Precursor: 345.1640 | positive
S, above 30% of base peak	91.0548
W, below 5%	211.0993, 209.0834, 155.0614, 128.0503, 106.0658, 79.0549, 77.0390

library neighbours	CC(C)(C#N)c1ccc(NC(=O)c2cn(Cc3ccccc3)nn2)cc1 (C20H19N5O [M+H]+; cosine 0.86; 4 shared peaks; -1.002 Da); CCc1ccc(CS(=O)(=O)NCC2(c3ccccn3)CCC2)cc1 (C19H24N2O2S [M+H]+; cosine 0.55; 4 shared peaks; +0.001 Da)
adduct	[M+H]+
neutral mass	344.1561
formula	C17H18F2N6
fragments	91.0548 C7H7+
diagnostic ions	91.0548 = benzyl/tropylium
smiles	c1ccc(Cn2nnc3c(NCC4CCCC4(F)F)ncnc32)cc1
instrument	Bruker timsTOF Pro 2
collision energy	60 eV
ccs	180.6
